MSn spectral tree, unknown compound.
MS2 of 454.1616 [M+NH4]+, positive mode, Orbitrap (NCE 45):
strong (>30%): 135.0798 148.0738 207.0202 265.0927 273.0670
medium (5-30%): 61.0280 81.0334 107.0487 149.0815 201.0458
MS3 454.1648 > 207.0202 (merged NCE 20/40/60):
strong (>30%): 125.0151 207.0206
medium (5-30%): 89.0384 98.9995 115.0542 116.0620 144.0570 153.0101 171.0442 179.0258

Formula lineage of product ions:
C22H29ClNO7+ -(C11H21NO5)-> C11H8ClO2+
1. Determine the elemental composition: C22H25ClO7
2. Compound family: Diphenylmethanes
3. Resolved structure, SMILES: CCOc1ccc(Cc2cc(C34OCC(CO)(O3)C(O)C(O)C4O)ccc2Cl)cc1
4. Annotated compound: Ertugliflozin
